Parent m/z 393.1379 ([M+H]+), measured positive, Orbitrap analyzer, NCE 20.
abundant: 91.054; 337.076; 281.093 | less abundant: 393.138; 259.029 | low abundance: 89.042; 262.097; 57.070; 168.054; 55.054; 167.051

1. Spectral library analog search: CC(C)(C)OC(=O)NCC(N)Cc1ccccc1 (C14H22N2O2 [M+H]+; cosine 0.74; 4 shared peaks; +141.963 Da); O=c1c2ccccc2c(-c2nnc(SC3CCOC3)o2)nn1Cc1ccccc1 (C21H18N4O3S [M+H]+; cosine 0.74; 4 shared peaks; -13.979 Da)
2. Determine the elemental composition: C21H20N4O2S
3. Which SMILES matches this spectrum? CCC(C)Sc1nnc(-c2nn(Cc3ccccc3)c(=O)c3ccccc23)o1
4. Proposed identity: 2-benzyl-4-[5-(butan-2-ylsulfanyl)-1,3,4-oxadiazol-2-yl]-1,2-dihydrophthalazin-1-one
